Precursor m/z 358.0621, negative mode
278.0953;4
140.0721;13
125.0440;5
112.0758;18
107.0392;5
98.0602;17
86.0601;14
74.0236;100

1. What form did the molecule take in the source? [M-H]-
2. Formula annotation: C16H19Cl2NO4
3. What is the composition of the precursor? C16H18Cl2NO4-
4. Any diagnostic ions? 74.0236 = glycinate
5. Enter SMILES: C1CC(CC(=O)N(CCc2ccc(Cl)cc2Cl)CC(=O)O)CO1
6. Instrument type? Bruker timsTOF Pro 2
7. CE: 60 eV
8. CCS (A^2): 193.2
